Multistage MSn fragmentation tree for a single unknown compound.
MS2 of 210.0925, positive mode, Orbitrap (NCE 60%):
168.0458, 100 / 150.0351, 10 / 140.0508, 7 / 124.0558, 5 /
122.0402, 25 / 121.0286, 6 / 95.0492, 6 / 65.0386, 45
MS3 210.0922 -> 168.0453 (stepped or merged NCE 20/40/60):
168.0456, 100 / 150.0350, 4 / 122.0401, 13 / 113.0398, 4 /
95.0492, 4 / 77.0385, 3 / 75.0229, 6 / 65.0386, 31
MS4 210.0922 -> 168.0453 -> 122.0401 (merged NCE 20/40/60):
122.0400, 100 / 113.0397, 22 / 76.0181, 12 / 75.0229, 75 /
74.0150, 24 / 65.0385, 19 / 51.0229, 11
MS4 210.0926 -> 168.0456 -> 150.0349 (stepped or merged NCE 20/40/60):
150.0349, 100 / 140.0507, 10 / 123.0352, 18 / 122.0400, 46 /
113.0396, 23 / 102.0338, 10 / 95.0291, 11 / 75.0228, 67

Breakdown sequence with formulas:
C11H13FNO2+ -(C3H6)-> C8H7FNO2+ -(CH2O2)-> C7H5FN+
C11H13FNO2+ -(C3H6)-> C8H7FNO2+ -(H2O)-> C8H5FNO+
What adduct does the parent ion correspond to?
[M+H]+
Write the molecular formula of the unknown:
C11H12FNO2
2D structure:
O=C(O)c1ccc(F)c(N2CCCC2)c1
